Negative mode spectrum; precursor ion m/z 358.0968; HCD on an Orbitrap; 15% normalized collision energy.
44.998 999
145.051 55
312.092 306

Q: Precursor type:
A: [M+HCOO]-
Q: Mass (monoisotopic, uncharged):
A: 313.0997
Q: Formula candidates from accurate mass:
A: C9H18Cl2FN7 (+0.4 ppm), C16H16N3O2P (+1.9 ppm), C15H15N5OS (-3.6 ppm), C15H21ClNO2P (-4.0 ppm), C15H20FNOS2 (+5.0 ppm); 24 CHNOPSFCl formulas within 5 ppm
Q: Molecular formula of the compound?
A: C15H15N5OS
Q: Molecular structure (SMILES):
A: O=C(Cc1ccsc1)NCCn1ccc(-c2cnccn2)n1
